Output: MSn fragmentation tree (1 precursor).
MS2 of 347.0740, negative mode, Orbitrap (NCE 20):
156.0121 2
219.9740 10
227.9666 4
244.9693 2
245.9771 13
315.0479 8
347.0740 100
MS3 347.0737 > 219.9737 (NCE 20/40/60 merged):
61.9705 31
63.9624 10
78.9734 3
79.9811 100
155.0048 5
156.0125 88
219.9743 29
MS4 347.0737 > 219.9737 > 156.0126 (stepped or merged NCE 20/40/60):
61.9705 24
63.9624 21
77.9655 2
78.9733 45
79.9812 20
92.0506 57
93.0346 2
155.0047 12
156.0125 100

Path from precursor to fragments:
C13H19N2O5S2- -(C7H13NO)-> C6H6NO4S2- -(O2S)-> C6H6NO2S-
Precursor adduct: [M-H]-. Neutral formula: C13H20N2O5S2. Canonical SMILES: COC1CC(NS(=O)(=O)c2cccc(S(N)(=O)=O)c2)C1(C)C.
